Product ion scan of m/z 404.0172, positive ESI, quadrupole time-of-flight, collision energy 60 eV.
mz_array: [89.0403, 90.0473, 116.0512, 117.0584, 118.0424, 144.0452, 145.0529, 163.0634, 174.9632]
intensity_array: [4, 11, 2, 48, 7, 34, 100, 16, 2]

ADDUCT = [M+H]+
FORMULA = C16H12ClF2NO5S
GROUPS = carboxylic acid; aniline nitrogen; sulfonamide; benzene ring; aryl chloride
SMILES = O=C(O)c1cccc2c1N(S(=O)(=O)c1ccc(OC(F)F)c(Cl)c1)CC2
